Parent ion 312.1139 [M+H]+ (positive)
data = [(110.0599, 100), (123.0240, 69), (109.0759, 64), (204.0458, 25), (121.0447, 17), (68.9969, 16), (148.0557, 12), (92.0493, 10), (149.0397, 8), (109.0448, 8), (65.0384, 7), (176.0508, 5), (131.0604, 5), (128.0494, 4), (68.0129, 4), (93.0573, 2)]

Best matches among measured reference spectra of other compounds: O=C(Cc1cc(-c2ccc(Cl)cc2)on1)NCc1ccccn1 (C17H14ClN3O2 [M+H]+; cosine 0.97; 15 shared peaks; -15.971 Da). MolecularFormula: C17H14FN3O2. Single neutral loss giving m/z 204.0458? C6H8N2. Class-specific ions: 109.0448 = fluorobenzyl. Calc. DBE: 12. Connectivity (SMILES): O=C(Cc1cc(-c2ccccc2F)on1)NCc1ccccn1. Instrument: Orbitrap ID-X. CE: NCE 60.
